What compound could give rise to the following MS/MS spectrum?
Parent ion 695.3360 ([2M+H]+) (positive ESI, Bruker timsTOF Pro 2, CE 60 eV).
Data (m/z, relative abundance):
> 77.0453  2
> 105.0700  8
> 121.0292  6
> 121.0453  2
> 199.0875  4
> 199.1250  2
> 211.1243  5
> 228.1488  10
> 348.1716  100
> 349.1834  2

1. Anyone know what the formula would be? C21H21N3O2
2. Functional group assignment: amide, phenol, benzene ring, imidazole
3. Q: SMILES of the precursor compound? O=C(c1cccc(O)c1)N1CCc2c(ncn2CCc2ccccc2)C1
